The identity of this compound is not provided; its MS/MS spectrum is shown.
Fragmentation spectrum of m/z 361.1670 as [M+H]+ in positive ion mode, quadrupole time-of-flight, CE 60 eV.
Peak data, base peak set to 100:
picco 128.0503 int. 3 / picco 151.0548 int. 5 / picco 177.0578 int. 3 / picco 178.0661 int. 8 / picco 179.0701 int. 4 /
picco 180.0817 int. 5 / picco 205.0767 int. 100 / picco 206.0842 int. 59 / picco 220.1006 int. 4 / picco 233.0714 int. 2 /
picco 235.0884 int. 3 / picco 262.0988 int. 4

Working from [M+H]+: M = 361.1670 - 1.0073 = 360.1597 Da.
Searched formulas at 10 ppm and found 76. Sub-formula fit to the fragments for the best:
C11H21FN10OS -2.0 ppm, 97%
C12H22FN8O2P +2.7 ppm, 96%
C21H20N4O2 +3.0 ppm, 100%
C11H18F2N10O2 +4.2 ppm, 100%
Tie-break: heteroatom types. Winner C21H20N4O2 (+3.0 ppm, RDBE 14); runner-up C11H18F2N10O2 needs more element kinds.
Breaking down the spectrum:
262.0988 C16H12N3O+, loss of C5H9NO
235.0884 C15H11N2O+, loss of C6H10N2O
220.1006 C15H12N2+, loss of C6H9N2O2
206.0842 C14H10N2+, loss of C7H11N2O2
205.0767 C14H9N2+, loss of C7H12N2O2
Annotation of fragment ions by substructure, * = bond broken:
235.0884 *C(=O)c1cc(-c2ccncc2)nc2ccccc12
206.0842 *c1cc(-c2ccncc2)nc2ccccc12
205.0767 *c1cc(-c2ccncc2)nc2ccccc12
In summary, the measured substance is NC(=O)C1CCN(C(=O)c2cc(-c3ccncc3)nc3ccccc23)CC1, of composition C21H20N4O2.
